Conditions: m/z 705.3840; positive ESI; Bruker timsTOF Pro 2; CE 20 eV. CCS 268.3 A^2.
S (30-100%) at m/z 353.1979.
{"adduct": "[2M+H]+", "formula": "C20H24N4O2", "fragments": "353.1979 C20H25N4O2+"}
